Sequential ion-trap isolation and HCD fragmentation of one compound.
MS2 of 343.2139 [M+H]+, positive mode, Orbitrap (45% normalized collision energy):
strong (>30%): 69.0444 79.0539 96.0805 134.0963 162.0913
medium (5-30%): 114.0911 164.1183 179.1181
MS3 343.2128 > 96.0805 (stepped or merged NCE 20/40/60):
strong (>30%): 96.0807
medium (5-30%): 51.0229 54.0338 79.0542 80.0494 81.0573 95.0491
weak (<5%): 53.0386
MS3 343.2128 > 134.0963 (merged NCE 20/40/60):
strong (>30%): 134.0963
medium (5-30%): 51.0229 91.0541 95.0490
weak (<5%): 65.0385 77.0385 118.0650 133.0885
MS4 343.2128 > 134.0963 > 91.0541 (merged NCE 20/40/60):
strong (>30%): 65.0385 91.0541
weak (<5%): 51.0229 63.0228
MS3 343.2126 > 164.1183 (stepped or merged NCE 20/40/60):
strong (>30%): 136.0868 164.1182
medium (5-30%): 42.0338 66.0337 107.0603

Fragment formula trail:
C19H27N4O2+ -(C13H17N3O2)-> C6H10N+
C19H27N4O2+ -(C10H15N3O2)-> C9H12N+ -(C2H5N)-> C7H7+
C19H27N4O2+ -(C10H13NO2)-> C9H14N3+
{"formula": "C19H26N4O2", "smiles": "Cc1cc(CCC(=O)NC2CC(Cn3cccn3)CC2O)cc(C)n1"}
